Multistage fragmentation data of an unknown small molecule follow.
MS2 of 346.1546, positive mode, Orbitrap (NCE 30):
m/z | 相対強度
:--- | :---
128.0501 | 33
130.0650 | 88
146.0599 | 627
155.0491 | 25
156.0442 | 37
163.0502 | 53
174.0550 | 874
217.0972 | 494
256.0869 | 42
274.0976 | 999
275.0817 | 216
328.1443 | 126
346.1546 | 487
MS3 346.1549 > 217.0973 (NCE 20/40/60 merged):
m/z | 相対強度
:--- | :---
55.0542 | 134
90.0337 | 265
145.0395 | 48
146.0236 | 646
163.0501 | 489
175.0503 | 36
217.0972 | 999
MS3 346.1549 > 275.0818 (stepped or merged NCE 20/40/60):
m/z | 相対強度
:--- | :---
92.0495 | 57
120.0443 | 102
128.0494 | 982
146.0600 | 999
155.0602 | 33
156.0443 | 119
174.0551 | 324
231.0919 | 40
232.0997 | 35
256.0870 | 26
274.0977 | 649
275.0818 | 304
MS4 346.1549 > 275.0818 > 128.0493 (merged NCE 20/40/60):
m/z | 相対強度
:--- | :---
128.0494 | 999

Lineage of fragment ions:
C21H20N3O2+ -(C9H7N)-> C12H13N2O2+
C21H20N3O2+ -(C4H9N)-> C17H11N2O2+ -(C8H5NO2)-> C9H6N+
Adduct	[M+H]+
Formula	C21H19N3O2
Smiles	CCC1COC(c2ccccc2NC(=O)c2ccc3ccccc3n2)=N1
